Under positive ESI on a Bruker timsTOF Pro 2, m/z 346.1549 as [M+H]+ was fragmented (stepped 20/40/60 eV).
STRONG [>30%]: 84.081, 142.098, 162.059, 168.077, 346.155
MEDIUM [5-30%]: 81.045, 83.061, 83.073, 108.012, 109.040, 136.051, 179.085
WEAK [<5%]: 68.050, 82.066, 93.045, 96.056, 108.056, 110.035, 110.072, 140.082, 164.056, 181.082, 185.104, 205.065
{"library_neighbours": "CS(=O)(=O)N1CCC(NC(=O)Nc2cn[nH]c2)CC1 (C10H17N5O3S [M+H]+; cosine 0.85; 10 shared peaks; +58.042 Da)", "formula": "C13H23N5O4S", "diagnostic_ions": "84.081 = tetrahydropyridinium (piperidine type)", "groups": "methoxy, sulfonamide, urea, piperidine, pyrazole", "smiles": "COCCn1cc(NC(=O)NC2CCN(S(C)(=O)=O)CC2)cn1"}
